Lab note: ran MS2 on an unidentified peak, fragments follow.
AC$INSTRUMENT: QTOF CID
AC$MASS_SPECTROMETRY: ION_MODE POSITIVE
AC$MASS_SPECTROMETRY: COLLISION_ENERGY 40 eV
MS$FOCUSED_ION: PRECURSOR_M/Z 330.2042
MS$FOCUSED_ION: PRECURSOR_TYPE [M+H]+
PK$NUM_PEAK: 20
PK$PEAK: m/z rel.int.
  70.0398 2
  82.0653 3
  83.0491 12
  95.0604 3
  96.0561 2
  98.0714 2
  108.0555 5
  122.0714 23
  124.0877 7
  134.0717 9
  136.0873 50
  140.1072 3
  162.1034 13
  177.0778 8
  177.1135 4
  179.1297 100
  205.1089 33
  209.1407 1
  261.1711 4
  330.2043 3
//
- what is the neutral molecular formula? C16H23N7O
- Structure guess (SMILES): CC(C)C(C(=O)N1CCCN(c2cccnn2)CC1)n1cncn1
